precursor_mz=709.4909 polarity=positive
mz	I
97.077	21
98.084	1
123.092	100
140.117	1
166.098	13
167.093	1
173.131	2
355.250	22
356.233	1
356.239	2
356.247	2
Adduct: [2M+H]+
Formula: C21H30N4O
Fragments: 355.250 C21H31N4O+, 123.092 C7H11N2+, 97.077 C5H9N2+
Rdbe: 9
Groups: urea; benzene ring; pyrazole
Smiles: Cc1nn(C)cc1C(C)NC(=O)NCC1CC(C(C)C)c2ccccc21
Instrument: Bruker timsTOF Pro 2
Collision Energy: 60 eV
Ccs: 272.3
